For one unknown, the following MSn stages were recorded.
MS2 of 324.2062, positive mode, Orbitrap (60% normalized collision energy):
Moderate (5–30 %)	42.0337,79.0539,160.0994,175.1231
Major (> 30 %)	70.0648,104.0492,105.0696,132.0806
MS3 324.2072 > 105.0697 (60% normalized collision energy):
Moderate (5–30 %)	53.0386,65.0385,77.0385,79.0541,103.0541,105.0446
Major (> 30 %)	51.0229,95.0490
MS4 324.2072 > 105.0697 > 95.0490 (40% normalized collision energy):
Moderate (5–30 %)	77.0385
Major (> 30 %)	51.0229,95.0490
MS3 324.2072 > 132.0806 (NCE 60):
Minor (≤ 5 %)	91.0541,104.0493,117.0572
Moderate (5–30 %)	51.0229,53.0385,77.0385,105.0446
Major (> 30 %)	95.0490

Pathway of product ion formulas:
C20H26N3O+ -(C12H17N3O)-> C8H9+
C20H26N3O+ -(C11H16N2O)-> C9H10N+
Adduct: [M+H]+
Formula: C20H25N3O
Smiles: Cc1ccc(CNC(=O)CN2CCN(c3ccccc3)CC2)cc1
